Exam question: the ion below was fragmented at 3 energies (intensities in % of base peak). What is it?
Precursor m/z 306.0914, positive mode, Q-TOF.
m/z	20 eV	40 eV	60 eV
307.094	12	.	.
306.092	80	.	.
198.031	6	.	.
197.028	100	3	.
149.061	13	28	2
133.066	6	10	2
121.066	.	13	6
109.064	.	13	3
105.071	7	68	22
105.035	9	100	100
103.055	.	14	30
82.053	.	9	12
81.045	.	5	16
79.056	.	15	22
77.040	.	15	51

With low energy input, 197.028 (C9H9O3S+) is the prominent product ion; with high energy input, 105.035 (C7H5O+) is.
What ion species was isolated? [M+H]+. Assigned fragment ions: 197.028 C9H9O3S+, 121.066 C8H9O+, 105.071 C8H9+, 105.035 C7H5O+, 103.055 C8H7+, 81.045 C4H5N2+, 79.056 C6H7+, 77.040 C6H5+. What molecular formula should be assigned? C14H15N3O3S. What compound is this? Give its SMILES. c1(NS(=O)(=O)c2cccc3c2OCCC3)cnc(C)cn1.
